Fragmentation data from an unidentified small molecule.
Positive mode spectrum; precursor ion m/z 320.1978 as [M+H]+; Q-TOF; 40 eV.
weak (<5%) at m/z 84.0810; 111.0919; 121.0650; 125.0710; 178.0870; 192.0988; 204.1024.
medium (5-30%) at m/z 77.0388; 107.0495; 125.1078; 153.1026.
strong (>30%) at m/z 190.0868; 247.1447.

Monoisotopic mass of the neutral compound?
319.1896
Proposed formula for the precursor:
C17H26N3O3+
Label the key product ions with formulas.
247.1447 C14H19N2O2+; 190.0868 C11H12NO2+; 107.0495 C7H7O+
Suggest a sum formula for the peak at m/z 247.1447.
C14H19N2O2+
Precursor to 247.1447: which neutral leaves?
C3H7NO
Is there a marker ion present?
77.0388 = phenyl
Which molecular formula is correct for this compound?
C17H25N3O3
What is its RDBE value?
7
Substructures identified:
amide; tertiary amine; carbamate; benzene ring
What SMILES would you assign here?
CC(C(=O)N(C)C)N1CCCN(C(=O)Oc2ccccc2)CC1
